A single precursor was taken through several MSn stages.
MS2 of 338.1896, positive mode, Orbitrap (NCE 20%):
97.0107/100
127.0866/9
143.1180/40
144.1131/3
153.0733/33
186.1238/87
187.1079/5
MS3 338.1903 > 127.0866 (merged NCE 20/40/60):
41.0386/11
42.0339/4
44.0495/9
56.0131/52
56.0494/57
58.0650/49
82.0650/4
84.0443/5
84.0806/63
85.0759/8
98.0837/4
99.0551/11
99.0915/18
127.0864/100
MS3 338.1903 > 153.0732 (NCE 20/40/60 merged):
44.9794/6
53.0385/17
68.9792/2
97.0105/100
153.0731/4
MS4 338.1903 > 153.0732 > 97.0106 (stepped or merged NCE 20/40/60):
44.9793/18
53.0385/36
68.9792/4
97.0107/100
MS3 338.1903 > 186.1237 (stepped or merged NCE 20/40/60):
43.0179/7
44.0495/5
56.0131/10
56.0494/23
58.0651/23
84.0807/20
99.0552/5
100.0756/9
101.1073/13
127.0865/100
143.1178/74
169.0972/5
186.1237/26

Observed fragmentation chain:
C17H28N3O2S+ -(C11H17NOS)-> C6H11N2O+
C17H28N3O2S+ -(C8H15N3O2)-> C9H13S+ -(C4H8)-> C5H5S+
C17H28N3O2S+ -(C9H12S)-> C8H16N3O2+
ADDUCT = [M+H]+
FORMULA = C17H27N3O2S
SMILES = N1(C(C)=O)CCCN(C(=O)NC(CC(C)C)c2cccs2)CC1
